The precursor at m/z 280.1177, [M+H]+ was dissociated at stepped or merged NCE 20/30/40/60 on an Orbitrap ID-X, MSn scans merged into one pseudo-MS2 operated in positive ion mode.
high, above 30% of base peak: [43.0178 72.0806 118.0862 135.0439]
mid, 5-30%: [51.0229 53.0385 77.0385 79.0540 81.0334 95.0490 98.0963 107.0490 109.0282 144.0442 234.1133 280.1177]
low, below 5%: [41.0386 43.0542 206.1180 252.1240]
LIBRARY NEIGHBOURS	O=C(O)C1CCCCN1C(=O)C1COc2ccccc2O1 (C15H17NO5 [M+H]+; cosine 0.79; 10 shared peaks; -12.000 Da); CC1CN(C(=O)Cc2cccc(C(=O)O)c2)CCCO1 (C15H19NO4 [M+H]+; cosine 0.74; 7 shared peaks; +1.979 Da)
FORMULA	C14H17NO5
RDBE	7
SMILES	CCCN(CC(=O)O)C(=O)C1COc2ccccc2O1
